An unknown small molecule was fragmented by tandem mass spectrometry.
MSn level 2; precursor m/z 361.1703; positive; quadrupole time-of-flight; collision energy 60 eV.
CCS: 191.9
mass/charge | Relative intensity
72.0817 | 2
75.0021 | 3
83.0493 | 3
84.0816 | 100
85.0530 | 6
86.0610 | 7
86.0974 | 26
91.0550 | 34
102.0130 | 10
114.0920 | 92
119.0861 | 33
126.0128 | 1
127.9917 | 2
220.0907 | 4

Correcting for [M+H]+, the parent compound comes out at 361.1703 - 1.0073 = 360.1630 Da.
Considering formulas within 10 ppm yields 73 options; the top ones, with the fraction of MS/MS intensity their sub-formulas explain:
C15H25FN4O3S -0.3 ppm, 100%
C16H29N2O3PS -1.7 ppm, 100%
C18H24N4O2S +2.9 ppm, 100%
Coverage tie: C18H24N4O2S and C15H25FN4O3S. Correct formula C18H24N4O2S, mass error +2.9 ppm, RDBE 9.
Interpreting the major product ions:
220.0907 C11H14N3S+, loss of C7H11NO2
119.0861 C9H11+, loss of C9H14N4O2S
114.0920 C6H12NO+, loss of C12H13N3OS
102.0130 C2H4N3S+, loss of C16H21NO2
86.0974 C5H12N+, loss of C13H13N3O2S
86.0610 C4H8NO+, loss of C14H17N3OS
84.0816 C5H10N+, loss of C13H15N3O2S
Here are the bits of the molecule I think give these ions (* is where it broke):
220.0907 *Nc1nnc(C(C)(C)c2ccccc2)s1
119.0861 *C(C)(C)c1ccccc1
114.0920 *C1CN(CC)CCO1
102.0130 *Nc1nnc(*)s1
Match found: C18H24N4O2S / CCN1CCOC(C(=O)Nc2nnc(C(C)(C)c3ccccc3)s2)C1
